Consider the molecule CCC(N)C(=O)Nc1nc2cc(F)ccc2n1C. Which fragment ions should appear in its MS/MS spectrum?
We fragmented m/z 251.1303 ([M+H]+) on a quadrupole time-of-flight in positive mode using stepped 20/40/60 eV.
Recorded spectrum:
166.078	999	C8H9FN3+
151.054	298
192.057	213	C9H7FN3O+
251.130	131	C12H16FN4O+
206.109	68	C11H13FN3+
149.047	48
124.048	42
177.034	35	C8H4FN3O+
125.053	28
98.040	24
CCS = 155.0
